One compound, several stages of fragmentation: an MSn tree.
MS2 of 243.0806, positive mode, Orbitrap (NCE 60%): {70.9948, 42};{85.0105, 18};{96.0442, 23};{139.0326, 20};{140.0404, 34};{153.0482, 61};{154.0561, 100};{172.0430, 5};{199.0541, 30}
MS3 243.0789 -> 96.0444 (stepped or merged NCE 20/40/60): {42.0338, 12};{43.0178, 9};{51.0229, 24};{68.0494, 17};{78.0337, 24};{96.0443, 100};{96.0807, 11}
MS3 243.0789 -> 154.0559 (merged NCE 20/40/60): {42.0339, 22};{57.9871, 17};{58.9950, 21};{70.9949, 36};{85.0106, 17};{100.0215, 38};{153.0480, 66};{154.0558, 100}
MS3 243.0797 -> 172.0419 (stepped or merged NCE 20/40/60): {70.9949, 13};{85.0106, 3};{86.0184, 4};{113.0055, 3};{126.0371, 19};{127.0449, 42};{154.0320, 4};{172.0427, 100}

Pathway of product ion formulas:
C10H15N2O3S+ -(C3H5O3)-> C7H10N2S+
{"adduct": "[M+H]+", "formula": "C10H14N2O3S", "smiles": "Cc1nc(N2CCOCC2)sc1CC(=O)O"}
